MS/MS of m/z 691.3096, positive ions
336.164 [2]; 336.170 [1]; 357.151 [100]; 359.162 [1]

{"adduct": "[2M+Na]+", "formula": "C17H20F2N4O", "instrument": "Bruker timsTOF Pro 2", "collision_energy": "20 eV", "ccs": "248.2"}
